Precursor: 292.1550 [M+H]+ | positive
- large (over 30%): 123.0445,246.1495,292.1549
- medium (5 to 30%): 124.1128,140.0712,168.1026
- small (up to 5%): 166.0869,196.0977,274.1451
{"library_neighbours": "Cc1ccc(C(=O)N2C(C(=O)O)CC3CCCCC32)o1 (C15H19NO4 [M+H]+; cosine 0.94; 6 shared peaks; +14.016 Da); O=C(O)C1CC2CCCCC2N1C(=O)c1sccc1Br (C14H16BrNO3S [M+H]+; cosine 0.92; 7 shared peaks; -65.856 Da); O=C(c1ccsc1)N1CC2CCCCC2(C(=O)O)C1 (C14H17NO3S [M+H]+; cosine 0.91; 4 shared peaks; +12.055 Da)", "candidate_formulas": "C9H21N7O2S (-0.1 ppm), C13H22FNO5 (-1.6 ppm), C16H21NO4 (+2.3 ppm), C17H22FNS (+7.0 ppm), C16H22ClN3 (-8.6 ppm); 17 CHNOPSFCl formulas within 10 ppm", "formula": "C16H21NO4", "fragments": "246.1495 C15H20NO2+, 124.1128 C8H14N+, 123.0445 C7H7O2+", "smiles": "Cc1cc(C(=O)N2C(C(=O)O)CC3CCCCC32)oc1C", "name": "1-(4,5-dimethylfuran-2-carbonyl)-octahydro-1H-indole-2-carboxylic acid", "instrument": "Bruker timsTOF Pro 2", "collision_energy": "20 eV", "ccs": "167.9"}
